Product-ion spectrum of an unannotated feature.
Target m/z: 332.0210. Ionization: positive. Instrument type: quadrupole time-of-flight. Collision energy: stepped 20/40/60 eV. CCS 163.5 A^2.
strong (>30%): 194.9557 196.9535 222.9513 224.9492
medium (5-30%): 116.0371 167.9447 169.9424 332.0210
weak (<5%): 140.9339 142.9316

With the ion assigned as [M+H]+, the free molecule has mass 332.0210 - 1.0073 = 331.0137.
Allowing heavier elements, C12H12BrF2N3O fits at +1.6 ppm (RDBE 7).
My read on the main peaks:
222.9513 C8H4BrN2O+, loss of C4H9F2N
194.9557 C7H4BrN2+, loss of C5H9F2NO
116.0371 C7H4N2+, loss of C5H9BrF2NO
Observed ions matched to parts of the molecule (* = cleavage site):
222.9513 *C(=O)c1cc(Br)cc2[nH]cnc12
194.9557 *c1cc(Br)cc2[nH]cnc12
116.0371 *c1cc(*)c2nc[nH]c2c1
Everything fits 6-bromo-N-(2,2-difluoroethyl)-N-ethyl-1H-1,3-benzodiazole-4-carboxamide, C12H12BrF2N3O, SMILES CCN(CC(F)F)C(=O)c1cc(Br)cc2[nH]cnc12.
